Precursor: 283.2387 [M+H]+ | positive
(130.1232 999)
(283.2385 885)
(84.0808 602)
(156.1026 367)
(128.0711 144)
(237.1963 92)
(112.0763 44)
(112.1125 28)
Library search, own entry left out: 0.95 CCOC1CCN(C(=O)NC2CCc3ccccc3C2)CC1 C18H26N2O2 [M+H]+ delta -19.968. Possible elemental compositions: C16H30N2O2 (+2.5 ppm), C9H27FN8O (+7.9 ppm). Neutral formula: C16H30N2O2. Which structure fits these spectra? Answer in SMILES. CCOC1CCCN(C(=O)NCC2CCCC(C)C2)C1. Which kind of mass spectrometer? Bruker timsTOF Pro 2. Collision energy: 20 eV. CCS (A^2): 171.9.
